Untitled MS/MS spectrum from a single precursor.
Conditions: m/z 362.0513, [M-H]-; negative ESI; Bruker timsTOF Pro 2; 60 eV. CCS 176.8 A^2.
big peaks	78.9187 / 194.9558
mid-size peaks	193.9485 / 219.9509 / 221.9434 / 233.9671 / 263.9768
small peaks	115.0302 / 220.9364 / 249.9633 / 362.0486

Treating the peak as [M-H]- leaves a neutral of 362.0513 + 1.0073 = 363.0586 Da.
Allowing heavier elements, C16H18BrN3O2 fits at +0.9 ppm (RDBE 9).
Reading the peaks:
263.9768 C10H7BrN3O-, loss of C6H10O
249.9633 C9H5BrN3O-, loss of C7H12O
233.9671 C9H5BrN3-, loss of C7H12O2
221.9434 C8H3BrN2O-, loss of C8H14NO
219.9509 C8H3BrN3-, loss of C8H14O2
194.9558 C7H4BrN2-, loss of C9H13NO2
193.9485 C7H3BrN2-, loss of C9H14NO2
115.0302 C7H3N2-, loss of C9H14BrNO2
78.9187 Br-, loss of C16H17N3O2; bromide
Substructure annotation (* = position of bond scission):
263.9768 *CCN(*)C(=O)c1c[nH]c2ncc(Br)cc12
249.9633 *CN(*)C(=O)c1c[nH]c2ncc(Br)cc12
221.9434 *C(=O)c1c[nH]c2ncc(Br)cc12
194.9558 *c1c[nH]c2ncc(Br)cc12
The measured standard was 6-{5-bromo-1H-pyrrolo[2,3-b]pyridine-3-carbonyl}-9-oxa-6-azaspiro[4.5]decane (C16H18BrN3O2), SMILES O=C(c1c[nH]c2ncc(Br)cc12)N1CCOCC12CCCC2.
